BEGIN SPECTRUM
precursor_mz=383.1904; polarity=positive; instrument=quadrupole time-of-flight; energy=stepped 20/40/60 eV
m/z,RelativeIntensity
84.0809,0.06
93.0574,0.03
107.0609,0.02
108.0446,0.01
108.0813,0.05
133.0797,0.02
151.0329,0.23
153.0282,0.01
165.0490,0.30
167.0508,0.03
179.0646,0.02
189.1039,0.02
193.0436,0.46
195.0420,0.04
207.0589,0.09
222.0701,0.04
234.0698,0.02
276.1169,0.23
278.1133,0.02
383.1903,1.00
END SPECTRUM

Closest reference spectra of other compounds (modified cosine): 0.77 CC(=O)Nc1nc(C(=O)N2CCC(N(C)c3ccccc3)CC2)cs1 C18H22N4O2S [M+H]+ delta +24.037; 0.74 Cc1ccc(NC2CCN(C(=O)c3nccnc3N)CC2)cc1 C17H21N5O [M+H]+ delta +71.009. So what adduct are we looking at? [M+H]+. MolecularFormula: C21H26N4OS. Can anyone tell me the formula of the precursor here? C21H27N4OS+. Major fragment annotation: 276.1169 C14H18N3OS+; 222.0701 C10H12N3OS+; 207.0589 C10H11N2OS+; 193.0436 C9H9N2OS+; 165.0490 C8H9N2S+; 151.0329 C7H7N2S+; 108.0813 C7H10N+; 84.0809 C5H10N+. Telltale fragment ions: 84.0809 = tetrahydropyridinium (piperidine type). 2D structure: Cc1cn2c(CCC(=O)N3CCC(N(C)c4ccccc4)CC3)csc2n1.
